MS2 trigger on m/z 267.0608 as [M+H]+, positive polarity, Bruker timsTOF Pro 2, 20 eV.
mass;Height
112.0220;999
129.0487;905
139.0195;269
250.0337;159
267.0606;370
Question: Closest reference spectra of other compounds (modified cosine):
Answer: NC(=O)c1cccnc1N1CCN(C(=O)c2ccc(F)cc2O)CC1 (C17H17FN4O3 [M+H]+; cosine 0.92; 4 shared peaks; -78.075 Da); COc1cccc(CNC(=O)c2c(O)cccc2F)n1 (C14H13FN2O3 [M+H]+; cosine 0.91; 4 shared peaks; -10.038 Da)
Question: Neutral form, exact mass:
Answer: 266.0525
Question: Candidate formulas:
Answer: C11H10N2O6 (-1.4 ppm), C12H8F6 (+1.9 ppm), C6H10F4N2O5 (+3.5 ppm), C12H11FN2O2S (+3.7 ppm), C10H15ClO6 (-8.2 ppm); 38 CHNOPSFCl formulas within 10 ppm
Question: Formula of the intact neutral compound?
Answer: C12H11FN2O2S
Question: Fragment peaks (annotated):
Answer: 250.0337 C12H9FNO2S+; 139.0195 C7H4FO2+; 129.0487 C5H9N2S+; 112.0220 C5H6NS+
Question: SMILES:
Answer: Cc1nc(CNC(=O)c2c(O)cccc2F)cs1
